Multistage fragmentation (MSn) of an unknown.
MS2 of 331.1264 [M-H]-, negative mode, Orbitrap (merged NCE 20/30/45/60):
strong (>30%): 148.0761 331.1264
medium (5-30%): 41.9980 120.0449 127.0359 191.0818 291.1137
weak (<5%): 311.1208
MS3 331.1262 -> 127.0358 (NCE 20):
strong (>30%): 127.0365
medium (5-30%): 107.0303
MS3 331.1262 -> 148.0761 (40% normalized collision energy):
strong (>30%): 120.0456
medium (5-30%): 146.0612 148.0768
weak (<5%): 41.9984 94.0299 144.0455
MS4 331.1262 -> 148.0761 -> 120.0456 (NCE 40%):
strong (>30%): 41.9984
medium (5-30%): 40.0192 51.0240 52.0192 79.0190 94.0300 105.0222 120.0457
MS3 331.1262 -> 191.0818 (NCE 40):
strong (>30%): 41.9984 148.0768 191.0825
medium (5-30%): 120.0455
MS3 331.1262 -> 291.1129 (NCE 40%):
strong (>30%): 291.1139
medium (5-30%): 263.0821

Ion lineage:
C18H17F2N2O2- -(C11H12N2O2)-> C7H5F2-
C18H17F2N2O2- -(C9H7F2NO)-> C9H10NO- -(C2H4)-> C7H6NO-
C18H17F2N2O2- -(C8H6F2)-> C10H11N2O2-
C18H17F2N2O2- -(F2H2)-> C18H15N2O2-
Formula: C18H18F2N2O2
Smiles: c1(F)c(F)cccc1CCNC(=O)c1cc(=O)[nH]c2c1CCCC2
